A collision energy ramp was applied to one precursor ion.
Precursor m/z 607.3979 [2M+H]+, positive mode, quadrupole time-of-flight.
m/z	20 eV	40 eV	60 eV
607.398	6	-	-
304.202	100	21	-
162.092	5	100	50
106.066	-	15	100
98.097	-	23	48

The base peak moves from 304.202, C17H26N3O2+, at the lowest energy to 106.066, C7H8N+, at the highest.
1. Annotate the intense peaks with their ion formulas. 304.202 C17H26N3O2+; 162.092 C10H12NO+; 106.066 C7H8N+; 98.097 C6H12N+
2. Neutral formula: C17H25N3O2
3. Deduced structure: CCNC(=O)c1ccc(CNC(=O)C2(N)CCCCC2)cc1
4. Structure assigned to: 4-{[(1-aminocyclohexyl)formamido]methyl}-N-ethylbenzamide
